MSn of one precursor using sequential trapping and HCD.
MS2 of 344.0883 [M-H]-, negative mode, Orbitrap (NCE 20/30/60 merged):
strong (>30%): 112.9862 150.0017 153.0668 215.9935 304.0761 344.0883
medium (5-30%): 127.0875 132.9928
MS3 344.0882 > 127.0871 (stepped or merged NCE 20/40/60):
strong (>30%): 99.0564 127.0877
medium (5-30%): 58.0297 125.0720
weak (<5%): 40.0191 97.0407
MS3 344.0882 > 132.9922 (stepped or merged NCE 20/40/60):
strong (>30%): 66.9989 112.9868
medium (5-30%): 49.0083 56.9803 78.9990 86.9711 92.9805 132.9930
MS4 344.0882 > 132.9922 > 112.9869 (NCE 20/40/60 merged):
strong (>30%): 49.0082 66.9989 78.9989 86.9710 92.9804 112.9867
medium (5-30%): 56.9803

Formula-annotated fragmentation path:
C14H16F2N3O3S- -(C8H5F2NO2S)-> C6H11N2O-
C14H16F2N3O3S- -(C9H13N3O3)-> C5H3F2S- -(FH)-> C5H2FS-
{"formula": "C14H17F2N3O3S", "smiles": "CNC(=O)C1CCCN1C(=O)CNC(=O)c1ccsc1C(F)F"}
